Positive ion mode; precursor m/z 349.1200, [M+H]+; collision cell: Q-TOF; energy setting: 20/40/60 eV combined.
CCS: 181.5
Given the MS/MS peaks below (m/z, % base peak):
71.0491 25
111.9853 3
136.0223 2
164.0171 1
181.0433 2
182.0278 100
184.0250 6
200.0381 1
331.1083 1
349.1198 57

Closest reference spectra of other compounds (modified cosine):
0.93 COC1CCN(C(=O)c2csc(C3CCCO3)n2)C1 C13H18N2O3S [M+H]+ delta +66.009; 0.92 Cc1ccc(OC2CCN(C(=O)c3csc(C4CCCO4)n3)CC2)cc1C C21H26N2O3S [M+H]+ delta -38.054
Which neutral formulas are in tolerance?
C9H19ClF2N6O4 (+0.8 ppm), C15H19F3N2O2S (+2.3 ppm), C18H18F2N2OS (+5.6 ppm), C11H26FN2O3PS2 (+6.0 ppm), C10H22F2N4O3S2 (+7.4 ppm); 100 CHNOPSFCl formulas within 10 ppm
Give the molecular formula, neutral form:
C15H19F3N2O2S
Major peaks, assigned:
182.0278 C8H8NO2S+; 111.9853 C4H2NOS+; 71.0491 C4H7O+
Annotated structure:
O=C(NC(C1CCCC1)C(F)(F)F)c1csc(C2CCCO2)n1
